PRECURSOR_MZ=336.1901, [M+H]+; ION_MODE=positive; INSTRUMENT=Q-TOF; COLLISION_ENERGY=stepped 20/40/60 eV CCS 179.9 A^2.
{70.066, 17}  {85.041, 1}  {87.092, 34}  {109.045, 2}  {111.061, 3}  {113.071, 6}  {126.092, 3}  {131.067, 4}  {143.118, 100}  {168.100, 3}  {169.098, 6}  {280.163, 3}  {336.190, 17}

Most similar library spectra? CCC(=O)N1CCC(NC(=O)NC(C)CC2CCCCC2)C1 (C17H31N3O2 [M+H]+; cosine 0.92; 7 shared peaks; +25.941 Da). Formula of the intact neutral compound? C15H24F3N3O2. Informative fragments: 70.066 = pyrrolinium (proline/pyrrolidine immonium). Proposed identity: 3-(1-propanoylpyrrolidin-3-yl)-1-[3-(trifluoromethyl)cyclohexyl]urea. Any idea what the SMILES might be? C1CCC(NC(=O)NC2CCN(C(=O)CC)C2)CC1C(F)(F)F.
